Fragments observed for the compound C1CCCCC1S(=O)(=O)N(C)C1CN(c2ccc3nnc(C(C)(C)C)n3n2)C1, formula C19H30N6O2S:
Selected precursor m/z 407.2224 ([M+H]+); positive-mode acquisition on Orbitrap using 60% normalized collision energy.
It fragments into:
peak_mz,INTENSITY
148.0616,90
177.1135,24
204.1243,999
261.1825,79
